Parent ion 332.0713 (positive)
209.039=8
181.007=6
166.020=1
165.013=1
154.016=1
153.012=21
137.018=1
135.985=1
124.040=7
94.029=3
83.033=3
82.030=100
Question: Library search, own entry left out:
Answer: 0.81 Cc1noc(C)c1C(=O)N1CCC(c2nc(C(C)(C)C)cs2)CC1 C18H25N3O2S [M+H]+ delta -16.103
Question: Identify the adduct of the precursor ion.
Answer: [M+H]+
Question: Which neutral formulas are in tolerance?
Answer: C8H10F5N7S (+0.5 ppm), C17H15Cl2N3 (-0.8 ppm), C15H13N3O4S (+4.1 ppm), C10H14ClN7O2S (+6.7 ppm), C16H14NO5P (+9.3 ppm); 80 CHNOPSFCl formulas within 10 ppm
Question: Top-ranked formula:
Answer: C15H13N3O4S
Question: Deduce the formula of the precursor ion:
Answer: C15H14N3O4S+
Question: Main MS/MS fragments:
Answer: 209.039 C9H9N2O2S+, 181.007 C7H5N2O2S+, 153.012 C6H5N2OS+, 124.040 C6H6NO2+, 82.030 C4H4NO+
Question: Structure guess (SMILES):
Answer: Cc1noc(C)c1C(=O)Nc1nc2cc3c(cc2s1)OCCO3
Question: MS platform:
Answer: Bruker timsTOF Pro 2
Question: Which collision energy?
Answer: 60 eV
Question: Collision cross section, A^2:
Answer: 175.8
